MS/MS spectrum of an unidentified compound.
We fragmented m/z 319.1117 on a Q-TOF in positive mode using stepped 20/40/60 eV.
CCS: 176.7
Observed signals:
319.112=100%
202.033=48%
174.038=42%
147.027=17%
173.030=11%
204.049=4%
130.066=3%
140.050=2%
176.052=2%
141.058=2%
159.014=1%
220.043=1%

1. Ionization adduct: [M+H]+
2. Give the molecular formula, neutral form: C16H18N2O3S
3. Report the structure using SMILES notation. Cc1nc(-c2ccsc2)ccc1C(=O)N1CC(O)CC1CO
4. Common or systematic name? (3S,5S)-5-(hydroxymethyl)-1-[2-methyl-6-(thiophen-3-yl)pyridine-3-carbonyl]pyrrolidin-3-ol
